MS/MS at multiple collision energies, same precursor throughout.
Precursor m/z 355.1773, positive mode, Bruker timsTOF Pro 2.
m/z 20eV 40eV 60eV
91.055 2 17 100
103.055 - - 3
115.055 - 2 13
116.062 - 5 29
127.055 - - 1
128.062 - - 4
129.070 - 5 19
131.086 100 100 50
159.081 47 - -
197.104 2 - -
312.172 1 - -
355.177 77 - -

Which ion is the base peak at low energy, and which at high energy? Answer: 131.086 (C10H11+) and 91.055 (C7H7+), respectively.
Question: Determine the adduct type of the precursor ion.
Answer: [M+H]+
Question: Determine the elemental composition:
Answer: C19H22N4O3
Question: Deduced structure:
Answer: Cc1ccccc1C1(C(=O)N2CC3COCC3(c3nnc(N)o3)C2)CC1
